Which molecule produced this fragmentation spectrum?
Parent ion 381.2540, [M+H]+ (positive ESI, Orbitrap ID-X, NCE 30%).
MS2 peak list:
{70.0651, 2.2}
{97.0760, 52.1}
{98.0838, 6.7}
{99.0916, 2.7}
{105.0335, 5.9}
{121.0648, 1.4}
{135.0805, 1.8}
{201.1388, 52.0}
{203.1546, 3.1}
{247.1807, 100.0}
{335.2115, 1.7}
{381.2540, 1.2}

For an [M+H]+ ion, the uncharged species has mass 381.2540 - 1.0073 = 380.2467 Da.
My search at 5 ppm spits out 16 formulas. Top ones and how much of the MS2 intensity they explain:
C24H32N2O2 +0.9 ppm, 100%
C21H33FN2O3 -2.1 ppm, 99%
C17H29FN8O +5.0 ppm, 100%
Rather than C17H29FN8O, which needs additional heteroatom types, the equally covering C24H32N2O2 is selected (+0.9 ppm, RDBE 10).
Can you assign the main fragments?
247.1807 C15H23N2O+, loss of C9H10O
201.1388 C13H17N2+, loss of C11H16O2
105.0335 C7H5O+, loss of C17H28N2O; benzoyl
98.0838 C5H10N2+, loss of C19H23O2
97.0760 C5H9N2+, loss of C19H24O2
The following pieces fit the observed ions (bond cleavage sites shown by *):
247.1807 *CN1CCN(CC(OCC)c2ccccc2)CC1
201.1388 *CN1CCN(CC(*)c2ccccc2)CC1
105.0335 *C(=O)c1ccccc1
The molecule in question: Eprazinone (C24H32N2O2), SMILES CCOC(CN1CCN(CC(C)C(=O)c2ccccc2)CC1)c1ccccc1.
